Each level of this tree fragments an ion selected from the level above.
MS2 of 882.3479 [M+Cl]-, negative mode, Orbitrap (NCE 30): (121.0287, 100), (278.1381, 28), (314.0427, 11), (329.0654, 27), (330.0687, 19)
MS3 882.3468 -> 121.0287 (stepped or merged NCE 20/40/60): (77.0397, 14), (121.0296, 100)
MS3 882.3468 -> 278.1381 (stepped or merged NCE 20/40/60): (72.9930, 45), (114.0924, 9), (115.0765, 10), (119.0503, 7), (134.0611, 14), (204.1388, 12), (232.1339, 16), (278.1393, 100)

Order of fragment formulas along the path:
C46H57ClNO14- -(C39H52ClNO12)-> C7H5O2-
C46H57ClNO14- -(C31H37ClO10)-> C15H20NO4-
1. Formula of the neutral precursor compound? C46H57NO14
2. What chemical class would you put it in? Lipids and lipid-like molecules / Prenol lipids
3. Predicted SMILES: C(=O)(CCCCC)NC(c1ccccc1)C(O)C(=O)OC1CC2(O)C(OC(=O)c3ccccc3)C3C4(OC(C)=O)COC4CC(O)C3(C)C(=O)C(OC(C)=O)C(=C1C)C2(C)C
4. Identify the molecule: Taxol C
